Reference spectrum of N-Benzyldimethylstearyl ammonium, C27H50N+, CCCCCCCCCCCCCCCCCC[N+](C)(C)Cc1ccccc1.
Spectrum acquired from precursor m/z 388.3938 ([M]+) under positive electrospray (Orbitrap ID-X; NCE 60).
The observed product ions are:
> 30 %: m/z 58.065 91.054
≤ 5 %: m/z 65.038 296.332
